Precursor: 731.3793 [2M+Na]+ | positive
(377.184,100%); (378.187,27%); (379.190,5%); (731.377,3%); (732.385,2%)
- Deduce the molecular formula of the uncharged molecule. C21H26N2O3
- Which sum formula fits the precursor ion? C42H52N4NaO6+
- MS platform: Bruker timsTOF Pro 2
- CE: stepped 20/40/60 eV
- Collision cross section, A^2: 279.9
